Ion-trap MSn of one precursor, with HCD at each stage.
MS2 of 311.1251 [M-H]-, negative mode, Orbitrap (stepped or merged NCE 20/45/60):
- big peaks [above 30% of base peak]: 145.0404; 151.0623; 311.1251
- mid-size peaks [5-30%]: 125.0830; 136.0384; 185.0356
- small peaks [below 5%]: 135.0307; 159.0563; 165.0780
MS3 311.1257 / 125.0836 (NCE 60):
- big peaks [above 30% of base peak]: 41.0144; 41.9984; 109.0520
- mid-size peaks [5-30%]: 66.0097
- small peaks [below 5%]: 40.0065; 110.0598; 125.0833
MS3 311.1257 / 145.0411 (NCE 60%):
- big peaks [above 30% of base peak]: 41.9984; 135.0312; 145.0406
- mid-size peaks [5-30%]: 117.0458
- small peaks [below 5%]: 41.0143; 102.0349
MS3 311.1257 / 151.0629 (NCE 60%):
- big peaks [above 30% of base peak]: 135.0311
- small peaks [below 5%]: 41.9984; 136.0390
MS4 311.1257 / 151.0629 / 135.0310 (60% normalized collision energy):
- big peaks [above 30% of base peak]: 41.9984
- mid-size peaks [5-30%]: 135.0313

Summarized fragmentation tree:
C15H15N6O2-, minus C10H6N2O2 gives C5H9N4-
C15H15N6O2-, minus C7H10N4O gives C8H5N2O-
C15H15N6O2-, minus C9H8N2O gives C6H7N4O-, minus CH4 gives C5H3N4O-
What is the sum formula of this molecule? C15H16N6O2. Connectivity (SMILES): CC(C)c1nc(NC(=O)Cn2cnc3ccccc3c2=O)n[nH]1.
